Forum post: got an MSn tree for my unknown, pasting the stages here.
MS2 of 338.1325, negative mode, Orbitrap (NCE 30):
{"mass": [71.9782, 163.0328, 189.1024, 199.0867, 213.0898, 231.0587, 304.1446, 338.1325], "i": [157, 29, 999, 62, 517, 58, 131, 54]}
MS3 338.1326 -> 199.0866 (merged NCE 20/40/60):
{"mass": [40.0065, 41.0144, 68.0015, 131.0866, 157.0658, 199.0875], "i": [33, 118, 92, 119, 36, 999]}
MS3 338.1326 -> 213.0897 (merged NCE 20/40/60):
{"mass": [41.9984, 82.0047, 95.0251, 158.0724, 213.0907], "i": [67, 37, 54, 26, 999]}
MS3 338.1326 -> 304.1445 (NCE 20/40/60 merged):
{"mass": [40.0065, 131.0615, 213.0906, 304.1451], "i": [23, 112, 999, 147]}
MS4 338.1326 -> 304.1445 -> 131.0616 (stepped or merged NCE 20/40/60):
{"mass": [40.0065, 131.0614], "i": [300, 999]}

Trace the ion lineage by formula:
C19H20N3OS- -(H2S)-> C19H18N3O-
- Which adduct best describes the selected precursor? [M-H]-
- Formula: C19H21N3OS
- Structure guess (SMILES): c1(C2CC2C(=O)NNC(=S)NCc2ccccc2)ccc(C)cc1
